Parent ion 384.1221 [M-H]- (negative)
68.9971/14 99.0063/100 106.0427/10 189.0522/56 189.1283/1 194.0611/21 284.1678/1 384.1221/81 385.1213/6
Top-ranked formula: C22H18F3NO2. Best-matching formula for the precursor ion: C22H17F3NO2-. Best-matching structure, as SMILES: O=C(Nc1ccccc1-c1ccccc1)c1ccc(COCC(F)(F)F)cc1. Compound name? N-{[1,1'-biphenyl]-2-yl}-4-[(2,2,2-trifluoroethoxy)methyl]benzamide. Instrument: Bruker timsTOF Pro 2. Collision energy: 40 eV. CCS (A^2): 194.1.
